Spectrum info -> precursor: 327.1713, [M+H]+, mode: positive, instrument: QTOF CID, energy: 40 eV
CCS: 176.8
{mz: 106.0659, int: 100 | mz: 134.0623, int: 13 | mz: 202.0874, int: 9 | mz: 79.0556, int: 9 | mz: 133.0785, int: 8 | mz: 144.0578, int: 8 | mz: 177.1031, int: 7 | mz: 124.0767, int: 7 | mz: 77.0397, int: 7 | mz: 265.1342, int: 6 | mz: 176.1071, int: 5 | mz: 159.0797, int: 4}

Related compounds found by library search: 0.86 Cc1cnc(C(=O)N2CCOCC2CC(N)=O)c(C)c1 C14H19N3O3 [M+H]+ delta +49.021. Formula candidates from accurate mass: C19H22N2O3 (+3.0 ppm), C11H26N4O5S (+5.0 ppm), C14H23ClN6O (+5.6 ppm), C14H31ClN2S2 (+7.1 ppm), C12H19FN8O2 (+7.7 ppm); 39 CHNOPSFCl formulas within 10 ppm. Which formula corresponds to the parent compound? C19H22N2O3. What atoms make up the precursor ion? C19H23N2O3+. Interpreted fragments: 202.0874 C12H12NO2+, 177.1031 C10H13N2O+, 144.0578 C10H8O+, 134.0623 C8H8NO+, 133.0785 C8H9N2+, 106.0659 C7H8N+, 79.0556 C6H7+, 77.0397 C6H5+. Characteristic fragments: 77.0397 = phenyl. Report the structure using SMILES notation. COc1cccc(C2CN(C(=O)c3cc(C)c(C)cn3)CCO2)c1.
